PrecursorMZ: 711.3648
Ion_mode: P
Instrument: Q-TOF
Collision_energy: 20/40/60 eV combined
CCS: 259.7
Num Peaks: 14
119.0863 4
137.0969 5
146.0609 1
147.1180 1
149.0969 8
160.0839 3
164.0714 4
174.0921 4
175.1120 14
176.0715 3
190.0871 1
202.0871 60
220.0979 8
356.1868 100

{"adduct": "[2M+H]+", "formula": "C21H25NO4", "smiles": "Cc1ccc(C)c(OCC(O)COc2ccc3c(c2)NC(=O)CC3)c1C"}
